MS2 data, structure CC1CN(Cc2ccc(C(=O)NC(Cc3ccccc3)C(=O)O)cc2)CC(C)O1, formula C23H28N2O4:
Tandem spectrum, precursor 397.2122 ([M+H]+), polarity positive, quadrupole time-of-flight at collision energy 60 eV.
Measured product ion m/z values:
{"productMz": [77.0395, 79.0550, 90.0471, 91.0551, 106.0659, 118.0420, 134.0608, 147.0685], "ab": [4.6, 3.6, 10.4, 9.5, 100.0, 15.5, 11.7, 3.6], "assignment": ["C6H5+", "C6H7+", "C7H6+", "C7H7+", "C7H8N+", "C8H6O+", "C8H8NO+", "C9H9NO+"]}
CCS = 209.3
